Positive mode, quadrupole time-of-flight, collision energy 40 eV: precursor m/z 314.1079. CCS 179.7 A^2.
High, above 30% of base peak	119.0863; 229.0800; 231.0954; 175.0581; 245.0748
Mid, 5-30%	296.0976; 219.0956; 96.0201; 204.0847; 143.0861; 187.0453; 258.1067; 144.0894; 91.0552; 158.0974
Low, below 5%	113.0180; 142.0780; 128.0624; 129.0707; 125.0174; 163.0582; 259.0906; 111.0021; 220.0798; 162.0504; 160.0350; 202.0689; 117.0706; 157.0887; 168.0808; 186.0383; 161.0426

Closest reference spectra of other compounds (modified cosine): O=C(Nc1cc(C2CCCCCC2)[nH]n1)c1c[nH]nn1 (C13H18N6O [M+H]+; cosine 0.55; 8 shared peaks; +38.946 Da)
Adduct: [M+H]+
Which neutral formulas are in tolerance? C10H18F2N3O4P (+1.0 ppm), C15H15N5OS (+2.9 ppm), C11H15N5O6 (-5.1 ppm); 46 CHNOPSFCl formulas within 10 ppm
Which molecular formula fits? C15H15N5OS
Interpreted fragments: 245.0748 C13H13N2OS+; 229.0800 C13H13N2S+; 119.0863 C9H11+
Identify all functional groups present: amide, benzene ring, thiazole
Give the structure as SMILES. Cc1ccc(Cc2cnc(NC(=O)c3c[nH]nn3)s2)cc1C
Can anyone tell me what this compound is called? N-{5-[(3,4-dimethylphenyl)methyl]-1,3-thiazol-2-yl}-1H-1,2,3-triazole-4-carboxamide
